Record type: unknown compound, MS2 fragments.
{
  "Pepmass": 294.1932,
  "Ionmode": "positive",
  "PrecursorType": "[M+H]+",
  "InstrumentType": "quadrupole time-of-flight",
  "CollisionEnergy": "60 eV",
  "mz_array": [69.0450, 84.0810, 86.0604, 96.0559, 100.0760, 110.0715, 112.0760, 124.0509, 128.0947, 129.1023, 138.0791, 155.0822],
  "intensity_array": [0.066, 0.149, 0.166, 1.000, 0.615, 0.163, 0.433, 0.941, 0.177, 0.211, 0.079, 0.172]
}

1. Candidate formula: C14H23N5O2
2. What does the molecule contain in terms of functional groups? amide, tertiary amine, morpholine, pyrrolidine
3. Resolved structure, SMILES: [nH]1nc(C)nc1CC(=O)N1CC(N2CCOCC2)CC1C
4. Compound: 2-(3-methyl-1H-1,2,4-triazol-5-yl)-1-[2-methyl-4-(morpholin-4-yl)pyrrolidin-1-yl]ethan-1-one
